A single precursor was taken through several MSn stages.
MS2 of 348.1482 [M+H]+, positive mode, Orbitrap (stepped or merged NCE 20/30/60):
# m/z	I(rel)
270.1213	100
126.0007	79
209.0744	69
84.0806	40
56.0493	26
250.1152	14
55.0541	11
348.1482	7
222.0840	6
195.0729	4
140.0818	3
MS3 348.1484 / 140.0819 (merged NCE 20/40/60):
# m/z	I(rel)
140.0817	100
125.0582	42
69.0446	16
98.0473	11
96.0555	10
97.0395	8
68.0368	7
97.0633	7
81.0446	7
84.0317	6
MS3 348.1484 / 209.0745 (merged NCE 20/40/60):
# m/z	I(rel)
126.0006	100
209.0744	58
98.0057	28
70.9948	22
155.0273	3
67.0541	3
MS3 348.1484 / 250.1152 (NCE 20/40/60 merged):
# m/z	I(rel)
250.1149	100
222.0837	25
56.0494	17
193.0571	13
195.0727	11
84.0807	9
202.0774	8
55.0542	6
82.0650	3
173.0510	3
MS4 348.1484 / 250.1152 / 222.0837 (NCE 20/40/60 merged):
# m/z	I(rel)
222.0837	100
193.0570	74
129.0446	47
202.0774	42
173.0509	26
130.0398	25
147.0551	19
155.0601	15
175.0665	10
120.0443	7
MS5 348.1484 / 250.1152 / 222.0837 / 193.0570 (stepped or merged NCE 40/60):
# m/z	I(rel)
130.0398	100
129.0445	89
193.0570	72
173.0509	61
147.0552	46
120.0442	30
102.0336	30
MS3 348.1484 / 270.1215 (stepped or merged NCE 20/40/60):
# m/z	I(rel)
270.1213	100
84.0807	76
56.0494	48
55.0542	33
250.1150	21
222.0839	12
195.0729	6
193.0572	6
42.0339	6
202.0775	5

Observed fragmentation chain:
C16H22N5O2S+, minus C10H12N2OS gives C6H10N3O+
C16H22N5O2S+, minus C6H9N3O gives C10H13N2OS+
Formula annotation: C16H21N5O2S
In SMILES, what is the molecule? Cc1ncsc1C(=O)N1CCCC(Oc2nccnc2N(C)C)C1
